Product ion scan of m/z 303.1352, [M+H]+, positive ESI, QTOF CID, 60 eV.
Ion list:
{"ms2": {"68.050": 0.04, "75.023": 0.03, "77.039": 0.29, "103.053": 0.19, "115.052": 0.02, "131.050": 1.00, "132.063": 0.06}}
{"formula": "C16H18N2O4", "groups": "carboxylic acid; amide; secondary amine; benzene ring; pyrrolidine; furan", "smiles": "CN(Cc1cc2ccccc2o1)C(=O)C1CCC(C(=O)O)N1"}
